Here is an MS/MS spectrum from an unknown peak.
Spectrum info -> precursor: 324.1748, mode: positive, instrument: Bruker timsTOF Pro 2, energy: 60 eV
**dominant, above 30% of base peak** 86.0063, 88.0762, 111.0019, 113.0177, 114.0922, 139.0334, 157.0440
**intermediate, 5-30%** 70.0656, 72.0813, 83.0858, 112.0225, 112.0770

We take [M+H]+, so the intact neutral weighs 324.1748 - 1.0073 = 323.1675 Da.
Formula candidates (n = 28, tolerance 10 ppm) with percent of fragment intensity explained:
C13H26FN3O3S -1.1 ppm, 74%
C16H25N3O2S +2.4 ppm, 100%
C15H27ClFNO3 +3.6 ppm, 92%
C14H27FNO4P +4.2 ppm, 73%
C9H22FN9OS +7.2 ppm, 100%
Coverage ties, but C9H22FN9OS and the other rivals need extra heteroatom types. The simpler C16H25N3O2S is right (+2.4 ppm; RDBE 6).
Diagnostic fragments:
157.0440 C6H9N2OS+, loss of C10H17NO
139.0334 C6H7N2S+, loss of C10H19NO2
114.0922 C6H12NO+, loss of C10H14N2OS
113.0177 C4H5N2S+, loss of C12H21NO2
111.0019 C4H3N2S+, loss of C12H23NO2
88.0762 C4H10NO+, loss of C12H16N2OS
86.0063 C3H4NS+, loss of C13H22N2O2
83.0858 C6H11+, loss of C10H15N3O2S
72.0813 C4H10N+, loss of C12H16N2O2S
Here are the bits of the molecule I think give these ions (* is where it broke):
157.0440 *CC(=O)N(C*)c1nccs1
114.0922 *CC1CN(C)CCO1
113.0177 *CN(*)c1nccs1
111.0019 *CN(*)c1nccs1
We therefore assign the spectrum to CN1CCOC(CN(C(=O)CC2CCCC2)c2nccs2)C1, a compound of formula C16H25N3O2S.
Chiral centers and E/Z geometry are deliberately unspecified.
